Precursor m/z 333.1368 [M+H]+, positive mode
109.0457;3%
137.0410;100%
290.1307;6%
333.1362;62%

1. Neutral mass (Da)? 332.1285
2. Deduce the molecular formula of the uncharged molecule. C16H17FN4O3
3. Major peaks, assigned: 290.1307 C15H17FN3O2+, 137.0410 C8H6FO+
4. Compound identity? 5-[(3aS,6aS)-5-(3-fluoro-2-methylbenzoyl)-hexahydro-1H-furo[3,4-c]pyrrol-3a-yl]-1,3,4-oxadiazol-2-amine
5. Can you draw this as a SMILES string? Cc1c(F)cccc1C(=O)N1CC2COCC2(c2nnc(N)o2)C1
6. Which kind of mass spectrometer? Bruker timsTOF Pro 2
7. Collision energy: 20 eV
